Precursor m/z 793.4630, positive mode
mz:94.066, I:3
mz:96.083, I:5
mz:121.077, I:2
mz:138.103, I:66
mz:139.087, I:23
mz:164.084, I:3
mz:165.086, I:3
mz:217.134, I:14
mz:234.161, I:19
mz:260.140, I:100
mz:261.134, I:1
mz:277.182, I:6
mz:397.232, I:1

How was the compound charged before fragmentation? [2M+H]+
Predicted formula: C21H28N6O2
RDBE: 11
Assigned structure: O=C(CN1CCC(NC(=O)NC2CCc3[nH]cnc3C2)CC1)Nc1ccccc1
Which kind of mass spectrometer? Bruker timsTOF Pro 2
Energy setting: 60 eV
Collision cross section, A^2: 279.3
